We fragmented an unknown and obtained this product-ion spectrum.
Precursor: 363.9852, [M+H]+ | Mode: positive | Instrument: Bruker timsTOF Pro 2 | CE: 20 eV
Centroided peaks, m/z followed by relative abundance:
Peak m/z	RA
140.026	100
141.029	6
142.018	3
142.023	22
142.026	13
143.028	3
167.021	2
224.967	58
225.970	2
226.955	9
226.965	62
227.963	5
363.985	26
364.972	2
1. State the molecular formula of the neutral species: C15H11BrClN3O
2. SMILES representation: c1(Cl)ccccc1NCc1nnc(-c2ccccc2Br)o1
3. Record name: N-{[5-(2-bromophenyl)-1,3,4-oxadiazol-2-yl]methyl}-2-chloroaniline
